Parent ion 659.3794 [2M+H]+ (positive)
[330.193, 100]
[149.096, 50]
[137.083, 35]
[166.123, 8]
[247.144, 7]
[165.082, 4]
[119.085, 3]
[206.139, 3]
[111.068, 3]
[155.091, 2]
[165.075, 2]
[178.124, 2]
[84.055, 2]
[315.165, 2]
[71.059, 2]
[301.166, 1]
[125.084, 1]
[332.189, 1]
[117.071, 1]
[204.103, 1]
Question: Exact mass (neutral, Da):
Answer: 329.1852
Question: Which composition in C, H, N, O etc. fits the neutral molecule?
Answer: C17H23N5O2
Question: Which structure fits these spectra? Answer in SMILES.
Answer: O=C(NCCc1cc(C)ccc1OC)C1Cn2c(C)nnc2CN1
Question: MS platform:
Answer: Bruker timsTOF Pro 2
Question: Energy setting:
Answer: 60 eV
Question: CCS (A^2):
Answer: 252.7
